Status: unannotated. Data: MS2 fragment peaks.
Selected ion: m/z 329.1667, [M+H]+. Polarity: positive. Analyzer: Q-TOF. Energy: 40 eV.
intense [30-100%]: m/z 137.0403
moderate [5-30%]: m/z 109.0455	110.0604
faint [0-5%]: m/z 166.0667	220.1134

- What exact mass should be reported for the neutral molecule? 328.1587
- What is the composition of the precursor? C19H22FN2O2+
- Fragment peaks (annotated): 137.0403 C8H6FO+, 110.0604 C6H8NO+, 109.0455 C7H6F+
- Which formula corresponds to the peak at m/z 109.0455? C7H6F+
- Product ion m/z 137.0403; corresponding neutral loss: C11H16N2O
- Motif-indicating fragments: 109.0455 = fluorobenzyl
- Give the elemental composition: C19H21FN2O2
- Anyone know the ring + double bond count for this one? 10
- Which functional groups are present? amide; benzene ring; pyridine; piperidine; aryl fluoride
- What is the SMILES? Cc1cnccc1OC1CCN(C(=O)c2cc(C)ccc2F)CC1
